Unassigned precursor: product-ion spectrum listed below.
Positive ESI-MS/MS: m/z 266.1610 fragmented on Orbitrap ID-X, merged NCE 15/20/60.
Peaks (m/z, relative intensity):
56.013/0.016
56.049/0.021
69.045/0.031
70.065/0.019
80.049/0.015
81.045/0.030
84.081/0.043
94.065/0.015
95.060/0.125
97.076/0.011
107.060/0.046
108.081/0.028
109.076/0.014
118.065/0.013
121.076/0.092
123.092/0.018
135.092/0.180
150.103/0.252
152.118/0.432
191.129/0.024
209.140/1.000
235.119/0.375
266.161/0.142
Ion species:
[M+H]+
Q: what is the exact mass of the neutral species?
265.1539
Write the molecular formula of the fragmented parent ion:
C12H20N5O2+
Give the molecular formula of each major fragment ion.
235.119 C11H15N4O2+; 209.140 C10H17N4O+; 152.118 C8H14N3+; 150.103 C8H12N3+; 135.092 C8H11N2+; 121.076 C7H9N2+; 107.060 C6H7N2+; 95.060 C5H7N2+
Fragment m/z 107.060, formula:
C6H7N2+
Neutral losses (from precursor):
CH5N (methylamine) to 235.119
Which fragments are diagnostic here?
84.081 = tetrahydropyridinium (piperidine type)
Predicted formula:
C12H19N5O2
Unsaturation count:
6
Which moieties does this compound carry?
amide; urea; piperidine; imidazole
Connectivity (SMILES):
CNC(=O)NCC(=O)N1CCC(c2cnc[nH]2)CC1
